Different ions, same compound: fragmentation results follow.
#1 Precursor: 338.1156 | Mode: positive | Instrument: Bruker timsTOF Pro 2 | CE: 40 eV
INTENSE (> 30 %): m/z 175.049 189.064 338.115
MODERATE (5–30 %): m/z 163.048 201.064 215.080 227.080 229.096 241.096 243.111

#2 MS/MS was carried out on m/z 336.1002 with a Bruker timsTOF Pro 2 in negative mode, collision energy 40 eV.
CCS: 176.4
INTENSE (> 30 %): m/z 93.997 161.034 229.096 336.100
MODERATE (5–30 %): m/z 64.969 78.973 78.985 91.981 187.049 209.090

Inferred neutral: 337.1083 from 338.1156 as [M+H]+; 337.1075 from 336.1002 as [M-H]-
1. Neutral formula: C13H18F3N3O2S
2. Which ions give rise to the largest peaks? from the [M-H]- precursor, 229.096 C11H12F3N2-, 161.034 C6H4F3N2-, 93.997 CH4NO2S-, 91.981 CH2NO2S-, 78.985 CH3O2S-
3. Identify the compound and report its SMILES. CS(=O)(=O)NCC1CCCN(c2cc(C(F)(F)F)ccn2)C1
